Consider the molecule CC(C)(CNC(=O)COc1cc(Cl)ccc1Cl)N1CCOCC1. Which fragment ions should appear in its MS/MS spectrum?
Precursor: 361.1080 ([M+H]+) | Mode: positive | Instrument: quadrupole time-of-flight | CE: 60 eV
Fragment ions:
<peaks>
m/z 111.0002 intensité 100
m/z 144.9612 intensité 60
m/z 88.0757 intensité 45
m/z 174.9702 intensité 37
m/z 146.9764 intensité 30
m/z 70.0653 intensité 18
m/z 98.0604 intensité 15
m/z 172.9672 intensité 14
m/z 108.9845 intensité 13
m/z 72.0810 intensité 12
m/z 71.0728 intensité 11
m/z 84.0808 intensité 11
</peaks>
